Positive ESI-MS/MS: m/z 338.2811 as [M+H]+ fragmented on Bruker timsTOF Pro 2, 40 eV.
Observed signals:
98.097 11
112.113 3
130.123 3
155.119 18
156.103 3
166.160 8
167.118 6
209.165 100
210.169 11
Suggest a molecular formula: C19H35N3O2. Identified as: N-[1-(1-cyclobutylpiperidin-3-yl)ethyl]-2-ethyl-2-methylmorpholine-4-carboxamide. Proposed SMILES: CCC1(C)CN(C(=O)NC(C)C2CCCN(C3CCC3)C2)CCO1.
